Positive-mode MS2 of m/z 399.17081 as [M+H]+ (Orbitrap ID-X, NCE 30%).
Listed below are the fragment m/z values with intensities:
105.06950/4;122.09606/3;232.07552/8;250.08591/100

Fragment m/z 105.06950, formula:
C8H9+
Identify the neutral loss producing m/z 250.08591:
C9H11NO
Which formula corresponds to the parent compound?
C25H22N2O3
Sum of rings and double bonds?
16
Groups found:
amide; imide; benzene ring
Any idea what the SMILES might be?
O=C(NCCc1ccccc1)C(Cc1ccccc1)N1C(=O)c2ccccc2C1=O
